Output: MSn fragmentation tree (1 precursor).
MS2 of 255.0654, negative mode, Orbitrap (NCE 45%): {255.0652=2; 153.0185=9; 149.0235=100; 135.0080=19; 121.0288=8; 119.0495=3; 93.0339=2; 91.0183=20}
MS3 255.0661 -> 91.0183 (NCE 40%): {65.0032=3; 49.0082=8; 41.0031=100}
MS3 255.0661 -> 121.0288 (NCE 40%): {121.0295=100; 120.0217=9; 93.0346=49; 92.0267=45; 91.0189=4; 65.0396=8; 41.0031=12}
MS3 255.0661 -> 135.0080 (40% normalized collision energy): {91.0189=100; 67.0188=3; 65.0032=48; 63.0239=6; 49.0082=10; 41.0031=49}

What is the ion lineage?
C15H11O4- -(C9H8O3)-> C6H3O-
C15H11O4- -(C8H6O2)-> C7H5O2-
C15H11O4- -(C8H8O)-> C7H3O3-
ADDUCT	[M-H]-
FORMULA	C15H12O4
CLASS	Isoflavonoids / Isoflavans
SMILES	O=C1c2ccc(O)cc2OCC1c1ccc(O)cc1
NAME	s-dihydrodaidzein
